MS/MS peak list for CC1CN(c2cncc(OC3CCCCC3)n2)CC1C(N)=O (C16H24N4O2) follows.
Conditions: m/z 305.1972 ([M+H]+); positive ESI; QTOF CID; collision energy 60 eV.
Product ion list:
(178.0982 100.0) "C9H12N3O+"
(150.1034 72.9) "C8H12N3+"
(94.0407 62.6) "C4H4N3+"
(96.0562 58.1) "C4H6N3+"
(82.0660 48.5) "C5H8N+"
(124.0511 44.1) "C5H6N3O+"
(133.0767 44.0) "C8H9N2+"
(83.0499 36.1) "C5H7O+"
(206.0926 35.6) "C10H12N3O2+"
(84.0816 35.0) "C5H10N+"
(134.0728 33.0) "C7H8N3+"
(106.0660 32.7)
(163.0752 30.8)
(95.0244 27.9) "C4H3N2O+"
(123.0926 25.6) "C7H11N2+"
(151.0866 25.2) "C8H11N2O+"
